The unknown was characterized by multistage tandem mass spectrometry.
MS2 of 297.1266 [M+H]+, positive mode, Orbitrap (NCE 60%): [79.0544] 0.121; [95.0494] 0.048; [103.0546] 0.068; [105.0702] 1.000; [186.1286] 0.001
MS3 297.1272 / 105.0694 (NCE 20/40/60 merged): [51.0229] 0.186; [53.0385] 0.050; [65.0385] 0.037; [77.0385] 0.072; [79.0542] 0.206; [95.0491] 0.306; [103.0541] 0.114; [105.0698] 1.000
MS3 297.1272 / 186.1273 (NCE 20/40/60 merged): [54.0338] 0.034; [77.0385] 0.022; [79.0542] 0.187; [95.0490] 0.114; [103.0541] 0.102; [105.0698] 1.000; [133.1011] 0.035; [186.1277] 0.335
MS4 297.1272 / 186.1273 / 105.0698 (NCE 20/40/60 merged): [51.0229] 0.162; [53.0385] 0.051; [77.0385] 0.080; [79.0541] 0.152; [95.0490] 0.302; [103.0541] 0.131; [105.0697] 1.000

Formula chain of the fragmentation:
C14H21N2O3S+, minus C6H12N2O3S gives C8H9+
C14H21N2O3S+, minus CH5NO3S gives C13H16N+, minus C5H7N gives C8H9+
{"formula": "C14H20N2O3S", "smiles": "Cc1cccc(CNC2(C(N)=O)CCS(=O)(=O)CC2)c1", "name": "4-{[(3-methylphenyl)methyl]amino}-1,1-dioxo-1lambda6-thiane-4-carboxamide"}
